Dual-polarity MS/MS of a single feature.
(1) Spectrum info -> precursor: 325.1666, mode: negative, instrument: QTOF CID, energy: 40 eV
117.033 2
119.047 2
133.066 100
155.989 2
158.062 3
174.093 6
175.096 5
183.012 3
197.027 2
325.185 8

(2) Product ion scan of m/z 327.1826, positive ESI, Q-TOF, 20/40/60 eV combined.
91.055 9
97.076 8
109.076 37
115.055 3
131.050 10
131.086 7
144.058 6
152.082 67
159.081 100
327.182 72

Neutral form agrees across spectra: 326.1739 from 325.1666 as [M-H]-; 326.1753 from 327.1826 as [M+H]+.
Which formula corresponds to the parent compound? C18H22N4O2. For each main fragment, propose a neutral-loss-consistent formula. from the [M+H]+ precursor, 159.081 C11H11O+, 152.082 C7H10N3O+, 131.050 C9H7O+, 109.076 C6H9N2+, 91.055 C7H7+. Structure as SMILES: Cc1cc(CNC(=O)NC(C)c2oc3ccccc3c2C)n(C)n1.
